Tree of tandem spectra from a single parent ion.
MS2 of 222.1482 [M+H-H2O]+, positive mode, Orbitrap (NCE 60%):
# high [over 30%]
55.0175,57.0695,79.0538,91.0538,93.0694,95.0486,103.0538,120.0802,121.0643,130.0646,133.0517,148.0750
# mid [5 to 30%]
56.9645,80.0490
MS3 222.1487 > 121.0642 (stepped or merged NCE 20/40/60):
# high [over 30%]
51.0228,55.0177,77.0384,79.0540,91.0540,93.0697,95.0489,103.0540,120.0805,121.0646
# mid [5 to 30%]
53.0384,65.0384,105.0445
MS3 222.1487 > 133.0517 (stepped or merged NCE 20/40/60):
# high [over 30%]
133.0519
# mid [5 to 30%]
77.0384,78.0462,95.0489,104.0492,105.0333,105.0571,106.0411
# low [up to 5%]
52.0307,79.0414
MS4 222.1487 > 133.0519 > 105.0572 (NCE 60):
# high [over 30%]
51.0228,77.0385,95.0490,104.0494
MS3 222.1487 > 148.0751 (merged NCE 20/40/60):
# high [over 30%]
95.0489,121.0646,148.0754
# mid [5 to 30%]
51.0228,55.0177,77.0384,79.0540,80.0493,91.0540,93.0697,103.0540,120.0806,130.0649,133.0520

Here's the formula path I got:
C13H20NO2+ -(C5H11NO)-> C8H9O+
C13H20NO2+ -(C5H13O)-> C8H7NO+ -(CO)-> C7H7N+
C13H20NO2+ -(C4H10O)-> C9H10NO+
1. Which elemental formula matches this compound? C13H21NO3
2. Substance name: Salbutamol
3. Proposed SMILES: CC(C)(C)NCC(O)c1ccc(O)c(CO)c1
